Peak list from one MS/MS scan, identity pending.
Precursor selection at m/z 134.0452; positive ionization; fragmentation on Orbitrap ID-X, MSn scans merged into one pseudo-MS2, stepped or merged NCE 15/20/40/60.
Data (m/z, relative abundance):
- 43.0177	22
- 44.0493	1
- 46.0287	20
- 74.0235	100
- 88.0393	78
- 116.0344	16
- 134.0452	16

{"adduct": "[M+H]+", "precursor_ion": "C4H8NO4+", "fragments": "116.0344 C4H6NO3+; 88.0393 C3H6NO2+; 74.0235 C2H4NO2+; 46.0287 CH4NO+; 43.0177 C2H3O+", "neutral_losses": "H2O (water) to 116.0344; CH2O2 (formic acid (or H2O + CO)) to 88.0393; C2H4O2 (acetic acid) to 74.0235", "formula": "C4H7NO4", "rdbe": "2", "class": "Organic acids and derivatives > Carboxylic acids and derivatives > Amino acids, peptides, and analogues", "np_class": "Amino acids and Peptides / Small peptides / Aminoacids", "groups": "carboxylic acid, primary amine", "smiles": "NC(CC(=O)O)C(=O)O", "name": "L-aspartic acid"}
